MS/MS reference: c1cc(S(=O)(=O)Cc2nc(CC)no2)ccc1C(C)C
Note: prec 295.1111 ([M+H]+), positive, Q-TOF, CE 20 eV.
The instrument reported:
<mass>295.112 183.048 167.053 71.061 119.086 112.063 225.058 147.092 91.054 185.044</mass>
<intensity>100 49 27 24 19 10 7 6 3 3</intensity>
<ion>"C14H19N2O3S+" "C9H11O2S+" "C9H11OS+" "C3H7N2+" "C9H11+" "C5H8N2O+" "" "" "C7H7+" ""</ion>
Collision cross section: 170.9
